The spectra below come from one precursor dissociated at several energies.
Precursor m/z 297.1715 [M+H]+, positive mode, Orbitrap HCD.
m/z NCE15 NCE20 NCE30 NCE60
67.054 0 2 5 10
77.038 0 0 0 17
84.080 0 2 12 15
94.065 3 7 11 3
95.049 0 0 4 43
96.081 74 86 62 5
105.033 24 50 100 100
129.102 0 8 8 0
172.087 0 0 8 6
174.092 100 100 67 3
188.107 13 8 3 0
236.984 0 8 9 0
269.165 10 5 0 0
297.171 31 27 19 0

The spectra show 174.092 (C11H12NO+) as the strongest signal at low energy, with 105.033 (C7H5O+) taking its place at high energy.
1. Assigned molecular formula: C17H20N4O
2. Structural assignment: O=C(c1ccccc1)N1CCC(Cn2cc(C3CC3)nn2)C1
